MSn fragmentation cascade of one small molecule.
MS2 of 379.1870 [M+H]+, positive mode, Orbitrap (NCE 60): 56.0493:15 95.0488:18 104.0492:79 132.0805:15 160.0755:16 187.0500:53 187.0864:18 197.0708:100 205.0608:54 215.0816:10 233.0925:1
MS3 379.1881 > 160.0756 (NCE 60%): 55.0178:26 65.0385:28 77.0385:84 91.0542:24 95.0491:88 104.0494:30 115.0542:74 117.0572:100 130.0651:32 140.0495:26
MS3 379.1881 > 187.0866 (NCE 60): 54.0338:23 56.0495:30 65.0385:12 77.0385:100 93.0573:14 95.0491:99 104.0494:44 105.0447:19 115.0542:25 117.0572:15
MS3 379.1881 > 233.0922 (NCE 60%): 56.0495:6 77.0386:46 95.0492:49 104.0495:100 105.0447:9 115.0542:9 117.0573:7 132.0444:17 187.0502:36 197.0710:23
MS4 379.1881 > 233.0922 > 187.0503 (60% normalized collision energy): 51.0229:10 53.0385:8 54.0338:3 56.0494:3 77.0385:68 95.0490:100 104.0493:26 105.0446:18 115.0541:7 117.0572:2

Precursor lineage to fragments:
C20H23N6O2+ -(C9H12N4O)-> C11H11N2O+
- Assigned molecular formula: C20H22N6O2
- Best-matching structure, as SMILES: C1CN(C(=O)c2nn(-c3ccccc3)cc2OCC)CCN1c1ncccn1
